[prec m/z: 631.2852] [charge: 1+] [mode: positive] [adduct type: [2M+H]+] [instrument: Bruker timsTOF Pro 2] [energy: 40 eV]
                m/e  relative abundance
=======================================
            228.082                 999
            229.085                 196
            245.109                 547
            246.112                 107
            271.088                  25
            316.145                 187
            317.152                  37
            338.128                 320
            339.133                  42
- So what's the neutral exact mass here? 315.1383
- Which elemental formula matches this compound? C17H18FN3O2
- Formula, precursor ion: C34H37F2N6O4+
- Main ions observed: 316.145 C17H19FN3O2+, 245.109 C14H14FN2O+, 228.082 C14H11FNO+
- Annotated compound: N-(3-{[(ethylcarbamoyl)amino]methyl}phenyl)-3-fluorobenzamide
- Top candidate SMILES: CCNC(=O)NCc1cccc(NC(=O)c2cccc(F)c2)c1
